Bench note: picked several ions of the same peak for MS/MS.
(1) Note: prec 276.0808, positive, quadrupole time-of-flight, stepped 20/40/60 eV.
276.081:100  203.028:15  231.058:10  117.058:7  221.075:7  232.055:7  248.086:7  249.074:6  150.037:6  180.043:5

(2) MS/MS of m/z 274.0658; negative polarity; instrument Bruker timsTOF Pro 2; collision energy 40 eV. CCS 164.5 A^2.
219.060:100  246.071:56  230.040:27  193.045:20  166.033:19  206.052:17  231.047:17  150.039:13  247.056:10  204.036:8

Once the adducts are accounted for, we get 275.0735 from 276.0808 as [M+H]+, 275.0731 from 274.0658 as [M-H]-.
Question: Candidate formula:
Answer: C13H13N3O2S
Question: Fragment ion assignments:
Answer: from the [M-H]- precursor, 246.071 C12H12N3OS-; 230.040 C11H8N3OS-; 206.052 C10H10N2OS-; 193.045 C9H9N2OS-
Question: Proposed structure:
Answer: c1(Cc2nc3scc(C(C)C)c3c(=O)[nH]2)cnoc1
Question: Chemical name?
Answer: 2-[(1,2-oxazol-4-yl)methyl]-5-(propan-2-yl)-3H,4H-thieno[2,3-d]pyrimidin-4-one
